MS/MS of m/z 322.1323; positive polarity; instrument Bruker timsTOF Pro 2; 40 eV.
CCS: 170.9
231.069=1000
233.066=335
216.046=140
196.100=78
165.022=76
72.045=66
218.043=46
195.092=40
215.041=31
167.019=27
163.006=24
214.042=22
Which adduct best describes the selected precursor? [M+H]+. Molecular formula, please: C16H20ClN3O2. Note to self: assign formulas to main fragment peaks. 231.069 C13H12ClN2+; 165.022 C8H6ClN2+; 72.045 C3H6NO+. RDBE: 8. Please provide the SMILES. CN(C)C(=O)CC1(O)CCCN(c2ccc(Cl)cc2C#N)C1.
